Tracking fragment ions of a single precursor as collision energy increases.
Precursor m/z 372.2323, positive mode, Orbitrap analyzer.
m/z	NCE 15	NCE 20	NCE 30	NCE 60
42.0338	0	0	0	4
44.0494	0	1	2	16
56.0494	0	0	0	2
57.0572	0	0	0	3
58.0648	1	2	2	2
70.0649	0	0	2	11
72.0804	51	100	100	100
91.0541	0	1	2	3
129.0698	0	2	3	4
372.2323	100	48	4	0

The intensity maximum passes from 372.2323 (C26H30NO+) at low energy to 72.0804 (C4H10N+) at high energy.
ADDUCT	[M+H]+
FORMULA	C26H29NO
SMILES	CCC(=C(c1ccccc1)c1ccc(OCCN(C)C)cc1)c1ccccc1
NAME	tamoxifen
